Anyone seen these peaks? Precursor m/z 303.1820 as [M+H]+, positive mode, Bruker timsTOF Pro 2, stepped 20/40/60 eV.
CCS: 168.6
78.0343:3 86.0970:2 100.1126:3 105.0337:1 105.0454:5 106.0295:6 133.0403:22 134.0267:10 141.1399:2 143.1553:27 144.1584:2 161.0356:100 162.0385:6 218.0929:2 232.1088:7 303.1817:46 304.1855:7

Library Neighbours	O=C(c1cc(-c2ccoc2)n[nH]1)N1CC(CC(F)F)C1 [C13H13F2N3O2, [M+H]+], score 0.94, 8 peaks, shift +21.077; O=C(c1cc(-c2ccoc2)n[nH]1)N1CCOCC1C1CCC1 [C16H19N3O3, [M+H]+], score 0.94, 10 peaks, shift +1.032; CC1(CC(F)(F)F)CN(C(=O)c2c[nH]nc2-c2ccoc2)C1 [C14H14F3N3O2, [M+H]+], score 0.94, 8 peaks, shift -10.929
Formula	C16H22N4O2
Groups	amide; tertiary amine; furan; pyrazole
Smiles	CCC1CN(C)CCCN1C(=O)c1cc(-c2ccoc2)n[nH]1
Name	2-ethyl-1-[3-(furan-3-yl)-1H-pyrazole-5-carbonyl]-4-methyl-1,4-diazepane
